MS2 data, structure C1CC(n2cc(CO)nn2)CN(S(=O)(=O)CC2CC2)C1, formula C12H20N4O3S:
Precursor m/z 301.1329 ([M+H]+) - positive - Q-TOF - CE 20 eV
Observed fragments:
strong (>30%): 138.1282 202.0901 [C9H16NO2S+] 84.0815 [C5H10N+]
medium (5-30%): 301.1334 [C12H21N4O3S+] 255.1168 137.1077 148.0433 [C5H10NO2S+] 191.1550
weak (<5%): 110.0968 122.0967 183.0592
